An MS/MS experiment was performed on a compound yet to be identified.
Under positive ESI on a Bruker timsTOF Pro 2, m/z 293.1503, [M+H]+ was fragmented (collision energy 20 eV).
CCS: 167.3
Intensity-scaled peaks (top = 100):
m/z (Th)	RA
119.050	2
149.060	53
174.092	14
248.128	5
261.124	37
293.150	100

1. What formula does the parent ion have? C15H21N2O4+
2. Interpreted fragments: 261.124 C14H17N2O3+; 174.092 C11H12NO+; 149.060 C9H9O2+
3. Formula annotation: C15H20N2O4
4. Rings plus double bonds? 7
5. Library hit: methyl 2-{[(6R)-2-carbamoyl-6-methylmorpholin-4-yl]methyl}benzoate
6. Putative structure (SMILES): C(N)(=O)C1CN(Cc2ccccc2C(=O)OC)CC(C)O1
